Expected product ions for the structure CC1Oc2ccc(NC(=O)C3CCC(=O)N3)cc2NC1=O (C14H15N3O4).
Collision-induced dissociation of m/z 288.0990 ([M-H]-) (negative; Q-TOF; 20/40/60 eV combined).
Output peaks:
<peaks>
Peak: 94.030 / 8 C5H4NO-
Peak: 121.041 / 28 C6H5N2O-
Peak: 134.061 / 7 C8H8NO-
Peak: 148.028 / 33 C7H4N2O2-
Peak: 149.036 / 29 C7H5N2O2-
Peak: 232.073 / 50 C11H10N3O3-
Peak: 245.093 / 26 C13H13N2O3-
Peak: 288.099 / 100 C14H14N3O4-
</peaks>
